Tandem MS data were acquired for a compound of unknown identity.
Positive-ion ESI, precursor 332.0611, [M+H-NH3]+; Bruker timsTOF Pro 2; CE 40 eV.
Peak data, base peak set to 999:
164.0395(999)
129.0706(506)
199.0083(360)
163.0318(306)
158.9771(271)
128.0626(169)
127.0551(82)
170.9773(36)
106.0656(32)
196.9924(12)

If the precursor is [M+H-NH3]+, then M = 332.0611 + 16.0193 = 348.0804 Da.
115 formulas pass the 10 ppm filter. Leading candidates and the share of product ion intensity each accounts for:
C14H19ClFN2O3P -0.6 ppm, 100%
C15H19Cl2FN2O2 -1.1 ppm, 100%
C12H15F2N4O4P +1.4 ppm, 100%
C18H18Cl2N2O +2.2 ppm, 100%
C17H18ClN2O2P +2.7 ppm, 100%
Tied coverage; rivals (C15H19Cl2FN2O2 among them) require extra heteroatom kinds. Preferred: C18H18Cl2N2O, +2.2 ppm, RDBE 10.
Fragment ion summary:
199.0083 C10H9Cl2+, loss of C8H7NO
170.9773 C8H5Cl2+, loss of C10H11NO
164.0395 C10H9Cl+, loss of C8H7ClNO
163.0318 C10H8Cl+, loss of C8H8ClNO
158.9771 C7H5Cl2+, loss of C11H11NO
129.0706 C10H9+, loss of C8H7Cl2NO
128.0626 C10H8+, loss of C8H8Cl2NO
127.0551 C10H7+, loss of C8H9Cl2NO
106.0656 C7H8N+, loss of C11H8Cl2O
On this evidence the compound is N-[4-(aminomethyl)phenyl]-1-(2,6-dichlorophenyl)cyclobutane-1-carboxamide (C18H18Cl2N2O), SMILES NCc1ccc(NC(=O)C2(c3c(Cl)cccc3Cl)CCC2)cc1.
